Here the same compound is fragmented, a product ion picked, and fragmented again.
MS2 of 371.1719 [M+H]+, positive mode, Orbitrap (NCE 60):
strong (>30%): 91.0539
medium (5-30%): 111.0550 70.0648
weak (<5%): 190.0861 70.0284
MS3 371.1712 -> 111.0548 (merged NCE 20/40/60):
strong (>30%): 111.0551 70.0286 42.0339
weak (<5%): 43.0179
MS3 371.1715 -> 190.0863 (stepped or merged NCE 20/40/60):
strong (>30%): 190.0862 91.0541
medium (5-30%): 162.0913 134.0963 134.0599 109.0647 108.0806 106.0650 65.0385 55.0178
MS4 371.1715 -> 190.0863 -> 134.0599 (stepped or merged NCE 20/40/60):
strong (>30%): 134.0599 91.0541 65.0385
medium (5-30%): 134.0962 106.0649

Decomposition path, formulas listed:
C19H23N4O4+ -(C14H16N2O3)-> C5H7N2O+
Question: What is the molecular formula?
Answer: C19H22N4O4
Question: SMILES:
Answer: Cc1nccc(OC2CCN(C(=O)CNC(=O)OCc3ccccc3)C2)n1
Question: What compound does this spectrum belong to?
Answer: benzyl N-(2-{3-[(2-methylpyrimidin-4-yl)oxy]pyrrolidin-1-yl}-2-oxoethyl)carbamate
